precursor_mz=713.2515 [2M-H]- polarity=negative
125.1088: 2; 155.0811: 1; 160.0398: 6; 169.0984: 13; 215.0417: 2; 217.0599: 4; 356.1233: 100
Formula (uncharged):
C16H18F3N3O3
Top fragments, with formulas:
356.1233 C16H17F3N3O3-; 217.0599 C9H8F3N2O-; 169.0984 C8H13N2O2-; 160.0398 C9H6NO2-
SMILES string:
CC(C)CC1NC(=O)N(CC(=O)Nc2ccc(C(F)(F)F)cc2)C1=O
What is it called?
2-[4-(2-methylpropyl)-2,5-dioxoimidazolidin-1-yl]-N-[4-(trifluoromethyl)phenyl]acetamide
Instrument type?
Bruker timsTOF Pro 2
CE:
stepped 20/40/60 eV
CCS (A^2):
251.6
